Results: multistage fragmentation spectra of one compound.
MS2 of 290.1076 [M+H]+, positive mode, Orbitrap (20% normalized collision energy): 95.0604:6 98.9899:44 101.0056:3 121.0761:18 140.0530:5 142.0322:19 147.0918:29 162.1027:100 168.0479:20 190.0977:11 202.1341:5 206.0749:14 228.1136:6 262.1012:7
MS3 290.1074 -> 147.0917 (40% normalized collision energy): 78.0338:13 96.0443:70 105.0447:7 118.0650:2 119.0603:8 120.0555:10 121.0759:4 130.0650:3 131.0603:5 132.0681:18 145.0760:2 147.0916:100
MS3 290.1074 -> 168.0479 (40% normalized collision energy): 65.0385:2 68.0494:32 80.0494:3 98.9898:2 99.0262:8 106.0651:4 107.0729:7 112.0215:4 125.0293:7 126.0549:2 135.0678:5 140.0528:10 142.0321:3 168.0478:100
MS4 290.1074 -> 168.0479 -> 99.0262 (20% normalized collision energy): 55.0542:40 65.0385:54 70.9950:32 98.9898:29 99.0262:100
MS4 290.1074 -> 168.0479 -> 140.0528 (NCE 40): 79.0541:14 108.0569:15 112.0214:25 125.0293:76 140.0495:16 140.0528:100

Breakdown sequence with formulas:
C13H16N5OS+ -(C4H5N3OS)-> C9H11N2+
Formula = C13H15N5OS
Smiles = Cc1nnsc1C(=O)N1CCN(c2ccccn2)CC1
